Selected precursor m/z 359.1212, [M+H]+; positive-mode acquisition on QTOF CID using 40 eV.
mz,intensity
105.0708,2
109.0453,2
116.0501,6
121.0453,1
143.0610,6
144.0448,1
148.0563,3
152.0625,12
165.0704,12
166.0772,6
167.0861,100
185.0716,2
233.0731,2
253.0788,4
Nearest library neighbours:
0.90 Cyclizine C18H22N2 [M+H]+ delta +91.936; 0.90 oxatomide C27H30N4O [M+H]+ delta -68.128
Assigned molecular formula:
C19H16F2N2O3
Assign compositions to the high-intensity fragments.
253.0788 C12H11F2N2O2+, 167.0861 C13H11+, 166.0772 C13H10+, 165.0704 C13H9+
Degree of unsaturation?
12
Structure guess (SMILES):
Cc1onc(OC(F)F)c1NC(=O)C(c1ccccc1)c1ccccc1
